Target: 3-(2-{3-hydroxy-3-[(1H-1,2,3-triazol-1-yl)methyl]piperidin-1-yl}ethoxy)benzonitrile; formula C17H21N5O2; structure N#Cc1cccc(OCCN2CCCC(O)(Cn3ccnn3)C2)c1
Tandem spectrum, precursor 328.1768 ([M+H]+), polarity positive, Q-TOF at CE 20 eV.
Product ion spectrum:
Intense: 241.135 [C15H17N2O+] 259.145 [C15H19N2O2+] 328.178 [C17H22N5O2+]
Moderate: 189.103 [C11H13N2O+] 229.134 [C14H17N2O+]
Faint: 140.108 [C8H14NO+] 175.088 [C10H11N2O+] 243.151 [C15H19N2O+] 310.168 [C17H20N5O+]
CCS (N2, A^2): 171.4
